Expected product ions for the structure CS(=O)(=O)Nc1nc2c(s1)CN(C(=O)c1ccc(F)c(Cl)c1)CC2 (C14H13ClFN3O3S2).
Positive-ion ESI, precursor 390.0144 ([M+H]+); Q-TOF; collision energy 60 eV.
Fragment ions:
79.0427 5
80.0499 8
95.0606 9
96.0031 5
97.0114 23
99.0139 9
110.0066 4
112.0218 23
126.0252 19
127.0326 13
128.9908 40
137.0177 20
138.0251 9
139.0331 25
154.0447 12
156.9865 100
Collision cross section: 192.7
